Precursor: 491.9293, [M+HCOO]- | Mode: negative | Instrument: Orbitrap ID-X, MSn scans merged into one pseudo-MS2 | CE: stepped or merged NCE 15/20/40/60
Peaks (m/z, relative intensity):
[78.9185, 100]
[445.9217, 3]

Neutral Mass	446.9307
Precursor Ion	C10H17Br2N5O6P-
Fragments	78.9185 Br-
Diagnostic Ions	78.9185 = bromide
Formula	C9H16Br2N5O4P
Rdbe	4
Class	Imidazoles
Groups	nitro; imidazole
Name	evofosfamide
Smiles	Cn1c(COP(=O)(NCCBr)NCCBr)cnc1[N+](=O)[O-]
